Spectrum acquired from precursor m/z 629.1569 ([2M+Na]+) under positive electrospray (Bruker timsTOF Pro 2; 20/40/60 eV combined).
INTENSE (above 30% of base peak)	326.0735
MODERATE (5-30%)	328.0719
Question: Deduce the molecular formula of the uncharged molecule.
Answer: C15H14FN3OS
